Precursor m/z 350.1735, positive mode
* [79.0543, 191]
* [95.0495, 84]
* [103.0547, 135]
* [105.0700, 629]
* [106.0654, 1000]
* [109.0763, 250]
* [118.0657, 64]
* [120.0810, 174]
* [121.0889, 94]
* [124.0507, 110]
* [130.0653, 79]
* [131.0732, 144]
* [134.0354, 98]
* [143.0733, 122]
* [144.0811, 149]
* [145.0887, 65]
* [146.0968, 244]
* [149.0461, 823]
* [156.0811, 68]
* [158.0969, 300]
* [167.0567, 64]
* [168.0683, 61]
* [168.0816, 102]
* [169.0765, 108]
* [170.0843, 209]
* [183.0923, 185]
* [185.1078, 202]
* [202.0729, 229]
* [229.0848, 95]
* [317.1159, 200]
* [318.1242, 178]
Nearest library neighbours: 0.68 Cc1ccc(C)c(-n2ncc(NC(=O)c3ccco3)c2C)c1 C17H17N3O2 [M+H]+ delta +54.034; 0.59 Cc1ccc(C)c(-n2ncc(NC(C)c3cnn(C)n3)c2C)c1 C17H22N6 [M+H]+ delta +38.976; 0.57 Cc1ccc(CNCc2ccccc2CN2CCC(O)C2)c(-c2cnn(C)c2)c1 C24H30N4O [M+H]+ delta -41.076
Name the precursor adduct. [M+H]+
Mass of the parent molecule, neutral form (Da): 349.1651
Formula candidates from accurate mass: C11H25F2N3O7 (+0.5 ppm), C17H32ClNS2 (-0.7 ppm), C15H28NO6P (+2.3 ppm), C18H19N7O (+3.2 ppm); 24 CHNOPSFCl formulas within 5 ppm
Empirical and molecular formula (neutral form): C18H19N7O
Composition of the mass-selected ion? C18H20N7O+
Report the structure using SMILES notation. Cc1ccc(C)c(-n2ncc(Nc3nc4c(cnn4C)c(=O)[nH]3)c2C)c1
MS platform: Orbitrap ID-X
Which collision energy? NCE 60%
